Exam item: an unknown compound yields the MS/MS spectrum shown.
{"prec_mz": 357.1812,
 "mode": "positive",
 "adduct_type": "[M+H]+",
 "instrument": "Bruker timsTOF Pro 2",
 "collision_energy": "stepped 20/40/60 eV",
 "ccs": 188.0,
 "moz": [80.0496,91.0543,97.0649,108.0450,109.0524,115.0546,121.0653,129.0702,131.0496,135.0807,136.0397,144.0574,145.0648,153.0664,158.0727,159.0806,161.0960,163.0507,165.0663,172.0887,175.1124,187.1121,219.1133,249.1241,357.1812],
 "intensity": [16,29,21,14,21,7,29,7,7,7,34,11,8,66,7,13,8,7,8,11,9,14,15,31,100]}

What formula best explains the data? C20H24N2O4. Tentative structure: C1CC(CNC(=O)c2ccn(C)c(=O)c2)(c2ccccc2OC)CCO1.
